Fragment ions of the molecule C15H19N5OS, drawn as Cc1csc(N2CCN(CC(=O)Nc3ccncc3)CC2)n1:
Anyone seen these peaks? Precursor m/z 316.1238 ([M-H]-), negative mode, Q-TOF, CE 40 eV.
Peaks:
masses: [93.0464,112.0089,113.0175,190.0995,82.0299]
heights: [100,6,5,4,4]
